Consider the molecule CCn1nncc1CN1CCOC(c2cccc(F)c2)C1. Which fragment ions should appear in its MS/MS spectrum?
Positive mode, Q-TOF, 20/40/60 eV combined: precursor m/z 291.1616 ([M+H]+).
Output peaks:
98.072 5 C4H8N3+
103.055 7
109.046 19 C7H6F+
110.072 3
123.061 6 C8H8F+
127.055 3 C7H8FO+
135.055 8
136.057 6 C8H7FN+
146.053 3 C10H7F+
147.061 3 C10H8F+
148.057 5 C9H7FN+
149.064 3 C9H8FN+
164.088 24 C10H11FN+
194.099 100 C11H13FNO+
263.156 5
291.162 43 C15H20FN4O+
CCS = 172.9
